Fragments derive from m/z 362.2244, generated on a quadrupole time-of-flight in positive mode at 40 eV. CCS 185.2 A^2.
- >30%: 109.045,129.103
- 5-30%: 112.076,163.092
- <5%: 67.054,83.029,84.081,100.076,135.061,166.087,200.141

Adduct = [M+H]+
Neutral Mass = 361.2166
Formula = C20H28FN3O2
Name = 1-(2-{[cyclobutyl(4-fluorophenyl)methyl]amino}propanoyl)piperidine-3-carboxamide
Smiles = CC(NC(c1ccc(F)cc1)C1CCC1)C(=O)N1CCCC(C(N)=O)C1
